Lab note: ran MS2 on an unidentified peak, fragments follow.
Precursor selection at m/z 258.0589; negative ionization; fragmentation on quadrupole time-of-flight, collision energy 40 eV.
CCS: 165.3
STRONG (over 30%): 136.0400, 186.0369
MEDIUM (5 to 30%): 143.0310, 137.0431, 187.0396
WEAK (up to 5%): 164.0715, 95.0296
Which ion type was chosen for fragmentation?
[M-H]-
Neutral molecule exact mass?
259.0656
Annotated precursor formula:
C11H10F2NO4-
Anyone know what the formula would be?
C11H11F2NO4
Top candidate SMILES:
O=C(O)CCNC(=O)c1cccc(OC(F)F)c1
